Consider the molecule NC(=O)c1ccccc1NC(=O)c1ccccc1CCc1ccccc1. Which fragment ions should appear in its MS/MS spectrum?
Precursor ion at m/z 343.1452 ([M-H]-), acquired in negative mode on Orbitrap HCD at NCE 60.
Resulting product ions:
[41.998, 100] "CNO-", [92.050, 73] "C6H6N-", [116.050, 6] "C8H6N-", [117.045, 87] "C7H5N2-", [118.029, 5] "C7H4NO-"
[161.034, 5] "C8H5N2O2-", [191.085, 10] "C15H11-"
